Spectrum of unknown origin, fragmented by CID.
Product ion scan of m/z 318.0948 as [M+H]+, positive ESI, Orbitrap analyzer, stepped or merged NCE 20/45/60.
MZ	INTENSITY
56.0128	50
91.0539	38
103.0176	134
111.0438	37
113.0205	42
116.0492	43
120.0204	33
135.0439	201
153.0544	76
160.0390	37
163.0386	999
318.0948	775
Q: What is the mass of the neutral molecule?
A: 317.0875
Q: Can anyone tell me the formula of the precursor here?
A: C14H15F3NO4+
Q: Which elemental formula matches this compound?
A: C14H14F3NO4
Q: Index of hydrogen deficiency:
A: 7
Q: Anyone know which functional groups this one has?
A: ester, amide, methoxy, benzene ring, trifluoromethyl
Q: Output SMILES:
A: COC(=O)c1ccc(C(=O)N2CC(OCC(F)(F)F)C2)cc1
Q: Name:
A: methyl 4-[3-(2,2,2-trifluoroethoxy)azetidine-1-carbonyl]benzoate
